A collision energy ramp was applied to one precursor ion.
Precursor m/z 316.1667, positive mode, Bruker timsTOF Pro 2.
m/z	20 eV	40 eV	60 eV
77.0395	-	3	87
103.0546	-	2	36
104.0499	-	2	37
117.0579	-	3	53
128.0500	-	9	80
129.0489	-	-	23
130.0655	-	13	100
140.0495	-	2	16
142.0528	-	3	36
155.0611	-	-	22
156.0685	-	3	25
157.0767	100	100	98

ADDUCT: [M+H]+
FRAGMENTS: 157.0767 C10H9N2+; 156.0685 C10H8N2+; 155.0611 C10H7N2+; 142.0528 C9H6N2+; 140.0495 C10H6N+; 128.0500 C9H6N+; 117.0579 C8H7N+; 104.0499 C7H6N+
FORMULA: C17H21N3O3
SMILES: COC(=O)CC1CN(Cc2cnn(-c3ccccc3)c2)CCO1
